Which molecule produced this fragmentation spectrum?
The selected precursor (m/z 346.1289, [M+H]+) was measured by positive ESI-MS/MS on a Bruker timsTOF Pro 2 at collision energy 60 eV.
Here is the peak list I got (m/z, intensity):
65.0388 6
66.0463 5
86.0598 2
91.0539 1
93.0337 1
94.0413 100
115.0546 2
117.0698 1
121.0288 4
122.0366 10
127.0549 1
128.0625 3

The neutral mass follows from [M+H]+ as 346.1289 - 1.0073 = 345.1216 Da.
Even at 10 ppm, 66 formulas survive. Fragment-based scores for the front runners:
C14H16ClN9 -0.3 ppm, 100%
C11H19N7O4S -0.9 ppm, 100%
C18H19NO6 +1.1 ppm, 100%
C19H15N5O2 -2.8 ppm, 100%
No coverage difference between C18H19NO6 and C14H16ClN9 was observed; formula = C18H19NO6 (+1.1 ppm, RDBE 10).
Fragment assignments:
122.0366 C7H6O2+, loss of C11H14NO4
121.0288 C7H5O2+, loss of C11H15NO4
94.0413 C6H6O+, loss of C12H14NO5
66.0463 C5H6+, loss of C13H14NO6
65.0388 C5H5+, loss of C13H15NO6
Q: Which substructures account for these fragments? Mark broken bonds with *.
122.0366 *Cc1cc(C(*)=O)oc1C
121.0288 *Cc1cc(C(*)=O)oc1C
94.0413 *Oc1ccccc1
Formula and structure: C18H19NO6; Cc1oc(C(=O)N2CCOCC2C(=O)O)cc1COc1ccccc1
